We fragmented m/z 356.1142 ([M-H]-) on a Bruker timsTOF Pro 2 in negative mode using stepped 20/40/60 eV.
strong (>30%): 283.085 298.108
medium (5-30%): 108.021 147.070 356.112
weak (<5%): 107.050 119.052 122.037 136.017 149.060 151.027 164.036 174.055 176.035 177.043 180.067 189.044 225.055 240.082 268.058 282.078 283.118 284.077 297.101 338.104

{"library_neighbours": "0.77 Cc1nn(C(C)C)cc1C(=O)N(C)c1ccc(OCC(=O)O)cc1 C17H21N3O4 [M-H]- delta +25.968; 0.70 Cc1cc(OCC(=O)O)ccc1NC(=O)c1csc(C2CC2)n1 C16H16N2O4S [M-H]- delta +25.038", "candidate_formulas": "C19H19NO6 (+0.7 ppm), C12H19F4N5OS (-8.9 ppm), C11H22Cl2FN7O (-9.0 ppm); 75 CHNOPSFCl formulas within 10 ppm", "formula": "C19H19NO6", "precursor_ion": "C19H18NO6-", "fragments": "298.108 C17H16NO4-; 283.085 C16H13NO4-; 147.070 C9H9NO-", "smiles": "COc1ccc(C(=O)NC2COc3ccccc3C2)cc1OCC(=O)O"}
